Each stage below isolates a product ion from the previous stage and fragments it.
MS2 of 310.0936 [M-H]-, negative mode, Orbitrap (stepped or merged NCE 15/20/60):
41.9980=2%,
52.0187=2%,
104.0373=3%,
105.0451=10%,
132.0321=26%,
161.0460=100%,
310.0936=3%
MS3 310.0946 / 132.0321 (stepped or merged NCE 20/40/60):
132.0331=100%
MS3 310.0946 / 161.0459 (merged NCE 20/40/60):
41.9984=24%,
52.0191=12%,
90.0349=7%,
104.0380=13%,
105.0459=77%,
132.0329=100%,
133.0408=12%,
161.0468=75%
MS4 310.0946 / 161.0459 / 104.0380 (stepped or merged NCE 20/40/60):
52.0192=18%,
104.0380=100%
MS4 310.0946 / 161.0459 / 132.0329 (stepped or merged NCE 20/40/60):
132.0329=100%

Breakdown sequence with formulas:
C15H12N5O3-, minus C8H7NO2 gives C7H5N4O-, minus CHN2O gives C6H4N2-
C15H12N5O3-, minus C8H7NO2 gives C7H5N4O-, minus HN2 gives C7H4N2O-
- what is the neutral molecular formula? C15H13N5O3
- Please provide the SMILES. COc1ccc(NC(=O)Nc2ccc3[nH]nnc(=O)c3c2)cc1
